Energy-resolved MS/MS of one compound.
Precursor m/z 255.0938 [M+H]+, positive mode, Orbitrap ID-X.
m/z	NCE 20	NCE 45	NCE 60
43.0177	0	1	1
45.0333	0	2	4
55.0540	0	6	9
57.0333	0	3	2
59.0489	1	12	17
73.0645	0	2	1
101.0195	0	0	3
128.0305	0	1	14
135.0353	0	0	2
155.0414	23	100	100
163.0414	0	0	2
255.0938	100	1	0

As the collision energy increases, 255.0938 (C12H13F2N2O2+) gives way to 155.0414 (C7H5F2N2+) as the dominant ion.
1. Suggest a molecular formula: C12H12F2N2O2
2. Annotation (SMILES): c12cc(F)c(F)cc1ncn2C(C(=O)O)C(C)C
